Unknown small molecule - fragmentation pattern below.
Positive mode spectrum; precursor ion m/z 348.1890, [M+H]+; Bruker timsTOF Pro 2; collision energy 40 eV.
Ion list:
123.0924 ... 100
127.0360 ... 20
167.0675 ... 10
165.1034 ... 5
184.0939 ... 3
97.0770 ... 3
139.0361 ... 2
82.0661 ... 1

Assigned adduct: [M+H]+. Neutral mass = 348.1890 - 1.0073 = 347.1817 Da.
Accurate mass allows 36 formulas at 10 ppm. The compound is C19H23F2N3O (+2.3 ppm, 9 rings plus double bonds).
Candidate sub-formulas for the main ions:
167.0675 C10H9F2+, loss of C9H15N3O
165.1034 C9H13N2O+, loss of C10H11F2N
127.0360 C7H5F2+, loss of C12H19N3O
With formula C19H23F2N3O, the structure that explains the spectrum is Cc1n[nH]c(C)c1C(C)CC(=O)NCC1(c2c(F)cccc2F)CC1.
